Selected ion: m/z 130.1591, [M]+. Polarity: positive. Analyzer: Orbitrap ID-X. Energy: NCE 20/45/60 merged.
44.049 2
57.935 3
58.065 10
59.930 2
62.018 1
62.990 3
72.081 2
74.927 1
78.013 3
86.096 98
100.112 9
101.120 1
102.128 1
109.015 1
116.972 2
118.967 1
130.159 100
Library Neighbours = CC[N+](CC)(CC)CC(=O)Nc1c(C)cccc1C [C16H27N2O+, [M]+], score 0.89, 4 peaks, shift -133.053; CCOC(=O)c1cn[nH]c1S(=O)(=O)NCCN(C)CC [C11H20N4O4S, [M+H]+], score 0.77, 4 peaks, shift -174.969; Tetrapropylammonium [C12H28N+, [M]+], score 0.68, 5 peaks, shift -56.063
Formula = C8H20N+
Class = Organic nitrogen compounds > Organonitrogen compounds > Quaternary ammonium salts
Np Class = Fatty acids / Fatty acyls / Hydrocarbons
Groups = quaternary ammonium
Name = Tetraethylammonium
Smiles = CC[N+](CC)(CC)CC
